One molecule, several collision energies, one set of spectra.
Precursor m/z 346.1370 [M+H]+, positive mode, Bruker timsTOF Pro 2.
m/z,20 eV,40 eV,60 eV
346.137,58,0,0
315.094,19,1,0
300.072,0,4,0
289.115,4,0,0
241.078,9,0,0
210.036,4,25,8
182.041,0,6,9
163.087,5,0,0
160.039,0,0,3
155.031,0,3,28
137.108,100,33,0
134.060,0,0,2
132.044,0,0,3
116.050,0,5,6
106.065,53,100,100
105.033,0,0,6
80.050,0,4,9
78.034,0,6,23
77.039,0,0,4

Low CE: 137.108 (C8H13N2+) most intense. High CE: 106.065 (C7H8N+) most intense.
Question: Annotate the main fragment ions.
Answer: 315.094 C17H13F2N2O2+; 210.036 C10H6F2NO2+; 137.108 C8H13N2+; 106.065 C7H8N+; 78.034 C5H4N+
Question: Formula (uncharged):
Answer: C18H17F2N3O2
Question: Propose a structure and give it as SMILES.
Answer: CC(c1ccccn1)N(C)C(=O)c1cc2c(OC(F)F)cccc2[nH]1
